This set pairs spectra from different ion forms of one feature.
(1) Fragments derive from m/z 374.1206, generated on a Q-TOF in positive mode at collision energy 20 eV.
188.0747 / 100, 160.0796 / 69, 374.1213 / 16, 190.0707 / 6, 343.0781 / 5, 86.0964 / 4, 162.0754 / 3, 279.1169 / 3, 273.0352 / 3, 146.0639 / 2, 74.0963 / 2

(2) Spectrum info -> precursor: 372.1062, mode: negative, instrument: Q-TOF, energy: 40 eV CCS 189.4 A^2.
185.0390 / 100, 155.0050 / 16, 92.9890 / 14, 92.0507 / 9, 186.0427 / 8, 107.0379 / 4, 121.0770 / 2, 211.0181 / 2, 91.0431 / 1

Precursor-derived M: 373.1133 from 374.1206 as [M+H]+, 373.1135 from 372.1062 as [M-H]-.
1. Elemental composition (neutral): C15H23N3O4S2
2. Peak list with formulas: from the [M-H]- precursor, 185.0390 C7H9N2O2S-, 155.0050 C6H5NO2S-, 92.9890 CH3NO2S-, 92.0507 C6H6N-
3. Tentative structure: CCN(CC)C(=O)CSCC(=O)Nc1ccc(S(=O)(=O)NC)cc1
